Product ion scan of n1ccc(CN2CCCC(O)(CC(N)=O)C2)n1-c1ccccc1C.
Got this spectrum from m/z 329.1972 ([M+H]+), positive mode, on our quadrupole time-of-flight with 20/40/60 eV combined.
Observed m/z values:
m/z (Th), Abundance, label
329.198, 47, C18H25N4O2+
311.187, 10, C18H23N4O+
171.092, 100, C11H11N2+
156.069, 25, C10H8N2+
144.081, 27, 
143.073, 6, 
130.065, 8, 
129.058, 10, 
